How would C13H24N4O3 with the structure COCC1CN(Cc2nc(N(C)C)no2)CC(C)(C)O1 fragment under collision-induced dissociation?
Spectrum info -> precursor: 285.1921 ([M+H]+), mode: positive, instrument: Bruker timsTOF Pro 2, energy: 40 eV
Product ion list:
| m/z | rel. int. | ion |
|---|---|---|
| 70.0660 | 4 | C4H8N+ |
| 84.0814 | 16 | C5H10N+ |
| 85.0892 | 14 | C5H11N+ |
| 88.0764 | 4 | C4H10NO+ |
| 98.0970 | 53 | C6H12N+ |
| 114.0919 | 9 | C6H12NO+ |
| 116.0710 | 4 | C5H10NO2+ |
| 122.0968 | 4 | C8H12N+ |
| 127.0997 | 7 | C5H11N4+ |
| 140.1075 | 12 | C8H14NO+ |
| 144.1387 | 6 | C8H18NO+ |
| 172.1337 | 100 | C9H18NO2+ |
CCS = 165.7
